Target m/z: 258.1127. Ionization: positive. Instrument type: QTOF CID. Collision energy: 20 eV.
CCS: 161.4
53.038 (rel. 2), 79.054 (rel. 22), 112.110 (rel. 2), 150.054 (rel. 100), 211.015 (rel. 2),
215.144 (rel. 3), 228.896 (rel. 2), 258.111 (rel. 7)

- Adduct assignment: [M+H-H2O]+
- Which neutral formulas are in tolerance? C15H17NO4 (+0.8 ppm), C8H14F5N5 (-3.4 ppm), C16H13N5 (-4.0 ppm), C9H18N5O3P (+4.6 ppm), C13H16F3NO2 (+9.7 ppm); 18 CHNOPSFCl formulas within 10 ppm
- What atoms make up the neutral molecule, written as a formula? C15H17NO4
- Major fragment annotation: 150.054 C8H8NO2+, 79.054 C6H7+
- Assigned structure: COc1cc(NC(=O)C2CC=CCC2)ccc1C(=O)O
- Title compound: 4-(cyclohex-3-ene-1-amido)-2-methoxybenzoic acid
